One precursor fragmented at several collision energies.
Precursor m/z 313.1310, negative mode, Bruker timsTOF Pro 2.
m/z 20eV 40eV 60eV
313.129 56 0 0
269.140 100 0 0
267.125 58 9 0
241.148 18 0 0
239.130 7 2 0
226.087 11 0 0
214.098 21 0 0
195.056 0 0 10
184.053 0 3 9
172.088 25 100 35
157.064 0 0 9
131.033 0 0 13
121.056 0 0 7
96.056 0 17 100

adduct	[M-H]-
fragments	269.140 C15H17N4O-; 267.125 C15H15N4O-; 214.098 C12H12N3O-; 172.088 C10H10N3-
formula	C16H18N4O3
smiles	c1cc(-n2nc(C)nc2C)ccc1C(=O)N(CC(=O)O)C1CC1
